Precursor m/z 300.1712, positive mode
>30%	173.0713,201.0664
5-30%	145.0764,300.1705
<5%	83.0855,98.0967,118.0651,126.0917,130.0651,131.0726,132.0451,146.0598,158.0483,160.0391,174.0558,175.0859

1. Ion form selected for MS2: [M+H]+
2. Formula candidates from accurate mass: C10H21N9S (-0.5 ppm), C17H21N3O2 (+1.8 ppm), C12H27FNO4P (-7.5 ppm), C13H27ClFNO3 (-8.1 ppm); 23 CHNOPSFCl formulas within 10 ppm
3. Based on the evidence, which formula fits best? C17H21N3O2
4. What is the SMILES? Cc1c[nH]c(=O)n1-c1ccc(C(=O)N2CCCCCC2)cc1
5. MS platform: Bruker timsTOF Pro 2
6. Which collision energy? 40 eV
7. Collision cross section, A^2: 177.0
